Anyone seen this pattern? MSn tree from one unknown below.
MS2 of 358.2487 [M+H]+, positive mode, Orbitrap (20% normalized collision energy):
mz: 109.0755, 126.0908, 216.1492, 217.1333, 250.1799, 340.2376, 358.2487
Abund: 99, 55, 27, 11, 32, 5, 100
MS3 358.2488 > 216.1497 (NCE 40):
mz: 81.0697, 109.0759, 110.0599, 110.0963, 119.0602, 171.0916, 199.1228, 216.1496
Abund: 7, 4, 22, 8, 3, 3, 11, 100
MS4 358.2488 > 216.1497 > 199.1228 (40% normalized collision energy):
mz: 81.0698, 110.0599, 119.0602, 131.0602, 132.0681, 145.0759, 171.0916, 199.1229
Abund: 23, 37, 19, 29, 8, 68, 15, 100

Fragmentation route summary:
C21H32N3O2+ -(C8H14O2)-> C13H18N3+ -(H3N)-> C13H15N2+
{"formula": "C21H31N3O2", "smiles": "O=C(CC1CCCCC1)NC1CCC(C(=O)NCc2ccccn2)CC1"}
